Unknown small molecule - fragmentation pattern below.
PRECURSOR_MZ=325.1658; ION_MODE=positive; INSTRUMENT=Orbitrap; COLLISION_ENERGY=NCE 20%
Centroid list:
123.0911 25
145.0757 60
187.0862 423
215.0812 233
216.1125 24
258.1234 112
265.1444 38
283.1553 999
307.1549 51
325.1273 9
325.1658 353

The [M+H]+ assignment implies a neutral mass of 325.1658 - 1.0073 = 324.1585 Da.
How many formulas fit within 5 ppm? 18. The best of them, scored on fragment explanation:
C18H20N4O2 -0.3 ppm, 99%
C9H22FN8O2P -0.7 ppm, 97%
C10H24N6O4S +1.7 ppm, 96%
Note: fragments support C18H20N4O2 best. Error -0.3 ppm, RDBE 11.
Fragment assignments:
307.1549 C18H19N4O+, loss of water (H2O)
283.1553 C16H19N4O+, loss of ketene (C2H2O)
265.1444 C16H17N4+, loss of C2H4O2
258.1234 C14H16N3O2+, loss of C4H5N
215.0812 C12H11N2O2+, loss of C6H10N2
187.0862 C11H11N2O+, loss of C7H10N2O
145.0757 C9H9N2+, loss of C9H12N2O2
The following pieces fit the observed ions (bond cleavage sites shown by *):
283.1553 *Nc1cccc2c1ccn2CC(=O)NCCn1cccc1
258.1234 *CCNC(=O)Cn1ccc2c(NC(C)=O)cccc21
215.0812 *C(=O)Cn1ccc2c(NC(C)=O)cccc21
187.0862 *Cn1ccc2c(NC(C)=O)cccc21
Conclusion: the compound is CC(=O)Nc1cccc2c1ccn2CC(=O)NCCn1cccc1, formula C18H20N4O2.
